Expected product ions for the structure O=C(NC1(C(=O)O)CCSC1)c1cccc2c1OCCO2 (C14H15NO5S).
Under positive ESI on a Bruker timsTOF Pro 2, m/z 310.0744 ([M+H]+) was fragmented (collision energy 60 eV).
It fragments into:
<peak mz="77.0392" i="20"/>, <peak mz="79.0189" i="5"/>, <peak mz="79.0552" i="9"/>, <peak mz="107.0135" i="100"/>, <peak mz="107.0499" i="15"/>, <peak mz="135.0447" i="9"/>, <peak mz="137.0241" i="10"/>, <peak mz="163.0396" i="55"/>
Ion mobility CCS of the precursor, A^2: 162.2
